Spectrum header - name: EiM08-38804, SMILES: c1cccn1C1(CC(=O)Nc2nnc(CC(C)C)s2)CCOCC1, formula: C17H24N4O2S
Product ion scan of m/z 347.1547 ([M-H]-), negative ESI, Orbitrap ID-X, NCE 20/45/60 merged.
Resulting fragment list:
57.9752 [5]
66.0345 [47] "C4H4N-"
72.9861 [3]
93.0451 [2]
135.0557 [12] "C7H7N2O-"
156.0598 [40] "C6H10N3S-"
165.0663 [17]
232.1088 [37]
250.1021 [5] "C12H16N3OS-"
280.1125 [9] "C13H18N3O2S-"
347.1546 [100] "C17H23N4O2S-"
